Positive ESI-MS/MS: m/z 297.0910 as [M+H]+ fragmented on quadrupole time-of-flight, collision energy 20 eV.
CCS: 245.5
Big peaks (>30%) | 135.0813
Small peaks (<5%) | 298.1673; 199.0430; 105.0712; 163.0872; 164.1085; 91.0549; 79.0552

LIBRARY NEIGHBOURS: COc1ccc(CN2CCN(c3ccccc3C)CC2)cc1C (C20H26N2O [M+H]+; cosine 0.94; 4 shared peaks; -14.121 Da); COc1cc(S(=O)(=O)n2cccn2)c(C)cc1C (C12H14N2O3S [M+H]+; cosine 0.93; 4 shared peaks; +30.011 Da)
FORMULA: C13H16N2O4S
FRAGMENTS: 199.0430 C9H11O3S+; 135.0813 C9H11O+
GROUPS: methoxy; sulfonamide; benzene ring
SMILES: COc1c(C)cc(C)cc1S(=O)(=O)Nc1cnoc1C
NAME: 2-methoxy-3,5-dimethyl-N-(5-methyl-1,2-oxazol-4-yl)benzene-1-sulfonamide
